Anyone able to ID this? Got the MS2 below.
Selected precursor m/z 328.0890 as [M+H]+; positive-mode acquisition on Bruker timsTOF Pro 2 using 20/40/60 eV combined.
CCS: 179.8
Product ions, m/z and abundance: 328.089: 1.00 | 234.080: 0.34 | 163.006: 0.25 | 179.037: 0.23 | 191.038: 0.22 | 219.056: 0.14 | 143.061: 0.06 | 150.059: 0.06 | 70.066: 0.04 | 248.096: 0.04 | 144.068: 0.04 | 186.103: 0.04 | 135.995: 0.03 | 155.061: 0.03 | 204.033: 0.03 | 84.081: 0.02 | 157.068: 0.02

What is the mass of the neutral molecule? 327.0808
Give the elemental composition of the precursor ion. C14H19ClN3O2S+
Which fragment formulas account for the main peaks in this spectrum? 234.080 C12H13ClN3+; 191.038 C10H8ClN2+; 179.037 C9H8ClN2+; 163.006 C8H4ClN2+; 143.061 C9H7N2+
How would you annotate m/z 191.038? C10H8ClN2+
Neutral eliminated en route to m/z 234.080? C2H6O2S
Formula: C14H18ClN3O2S
What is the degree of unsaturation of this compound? 7
Notes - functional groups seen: tertiary amine, aniline nitrogen, nitrile, benzene ring, piperazine, aryl chloride
Structure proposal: CS(=O)(=O)CCN1CCN(c2ccc(C#N)cc2Cl)CC1
